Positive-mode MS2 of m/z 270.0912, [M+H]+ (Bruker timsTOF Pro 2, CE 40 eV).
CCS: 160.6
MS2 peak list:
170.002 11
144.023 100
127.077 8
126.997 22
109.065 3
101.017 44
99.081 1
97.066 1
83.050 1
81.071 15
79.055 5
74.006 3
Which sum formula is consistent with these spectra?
C11H15N3O3S
Output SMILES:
CC1CC(C(=O)Nc2ncc(C(N)=O)s2)CCO1
